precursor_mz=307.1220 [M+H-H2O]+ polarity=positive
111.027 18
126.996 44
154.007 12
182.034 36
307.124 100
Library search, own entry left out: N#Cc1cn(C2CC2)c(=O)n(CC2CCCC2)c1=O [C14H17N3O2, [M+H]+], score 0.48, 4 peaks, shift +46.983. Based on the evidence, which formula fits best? C16H21ClN2O3. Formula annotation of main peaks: 154.007 C7H5ClNO+, 126.996 C6H4ClO+. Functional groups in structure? amide; alcohol; aniline nitrogen; benzene ring; aryl chloride. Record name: 2-(6-chloro-3,4-dihydro-2H-1,4-benzoxazin-4-yl)-N-{[1-(hydroxymethyl)cyclopropyl]methyl}-N-methylacetamide. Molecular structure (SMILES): CN(CC1(CO)CC1)C(=O)CN1CCOc2ccc(Cl)cc21. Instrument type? Bruker timsTOF Pro 2. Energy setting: 20/40/60 eV combined. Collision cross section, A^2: 166.0.
